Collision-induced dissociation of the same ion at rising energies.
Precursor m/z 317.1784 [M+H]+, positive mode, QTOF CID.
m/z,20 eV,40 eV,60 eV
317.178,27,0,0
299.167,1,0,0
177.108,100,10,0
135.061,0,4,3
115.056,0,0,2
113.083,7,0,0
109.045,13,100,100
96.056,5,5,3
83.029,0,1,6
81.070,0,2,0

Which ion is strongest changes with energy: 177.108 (C12H14F+) at the low end, 109.045 (C7H6F+) at the high end.
Question: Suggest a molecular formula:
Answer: C17H21FN4O
Question: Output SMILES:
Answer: c1nc(C(C)NC(=O)C2(c3ccc(F)cc3)CCCCC2)n[nH]1
